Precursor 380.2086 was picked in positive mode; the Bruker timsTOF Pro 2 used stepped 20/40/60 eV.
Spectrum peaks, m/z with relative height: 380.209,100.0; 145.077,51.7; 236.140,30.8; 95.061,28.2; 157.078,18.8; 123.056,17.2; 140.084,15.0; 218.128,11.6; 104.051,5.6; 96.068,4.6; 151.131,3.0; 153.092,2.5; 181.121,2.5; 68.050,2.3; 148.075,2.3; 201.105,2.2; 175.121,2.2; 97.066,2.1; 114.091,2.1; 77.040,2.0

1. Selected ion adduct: [M+H]+
2. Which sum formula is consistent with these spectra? C21H25N5O2
3. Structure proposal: Cn1cncc1CC(=O)NC1CC(Cn2ccnc2-c2ccccc2)CC1O
